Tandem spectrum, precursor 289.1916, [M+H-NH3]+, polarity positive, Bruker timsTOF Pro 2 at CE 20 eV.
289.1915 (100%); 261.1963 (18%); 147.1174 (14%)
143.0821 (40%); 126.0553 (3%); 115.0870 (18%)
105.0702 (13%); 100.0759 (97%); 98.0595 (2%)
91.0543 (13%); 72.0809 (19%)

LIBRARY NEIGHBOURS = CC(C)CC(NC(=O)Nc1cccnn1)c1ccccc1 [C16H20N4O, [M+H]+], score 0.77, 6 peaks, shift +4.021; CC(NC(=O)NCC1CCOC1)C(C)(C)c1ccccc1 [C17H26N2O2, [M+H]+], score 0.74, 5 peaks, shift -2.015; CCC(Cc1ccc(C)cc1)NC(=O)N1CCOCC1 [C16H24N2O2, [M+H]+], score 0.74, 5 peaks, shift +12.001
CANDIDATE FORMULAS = C17H27N3O2 (+1.8 ppm), C14H28FN3O3 (-2.0 ppm), C15H32NO3P (-3.6 ppm); 9 CHNOPSFCl formulas within 10 ppm
FORMULA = C17H27N3O2
SMILES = CC(NC(=O)NCC(C)(C)C(N)=O)C(C)(C)c1ccccc1
